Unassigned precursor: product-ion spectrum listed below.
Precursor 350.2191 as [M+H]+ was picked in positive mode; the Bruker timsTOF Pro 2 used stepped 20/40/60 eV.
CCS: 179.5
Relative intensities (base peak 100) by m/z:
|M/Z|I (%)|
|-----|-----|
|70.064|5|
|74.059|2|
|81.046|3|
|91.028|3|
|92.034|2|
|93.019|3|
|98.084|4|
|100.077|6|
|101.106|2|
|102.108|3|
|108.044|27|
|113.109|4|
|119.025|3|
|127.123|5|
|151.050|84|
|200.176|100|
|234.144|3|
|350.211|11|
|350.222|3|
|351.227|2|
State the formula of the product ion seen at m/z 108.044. C6H6NO+
Indicative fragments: 100.077 = methylene-morpholinium
Provide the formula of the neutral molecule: C17H27N5O3
Best-matching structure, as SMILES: N1(C)CCN(CC2CN(C(=O)Nc3cccc(OC)n3)CCO2)CC1
